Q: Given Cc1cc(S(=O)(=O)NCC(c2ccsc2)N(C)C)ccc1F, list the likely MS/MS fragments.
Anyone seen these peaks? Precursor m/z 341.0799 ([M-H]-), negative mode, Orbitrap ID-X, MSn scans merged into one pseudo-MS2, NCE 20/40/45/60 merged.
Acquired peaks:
M/Z;height;Ion
63.962;16;O2S-
78.973;4;HNO2S-
79.981;5;H2NO2S-
109.046;100;C7H6F-
124.057;8;
173.007;64;C7H6FO2S-
188.018;22;C7H7FNO2S-
341.080;34;C15H18FN2O2S2-
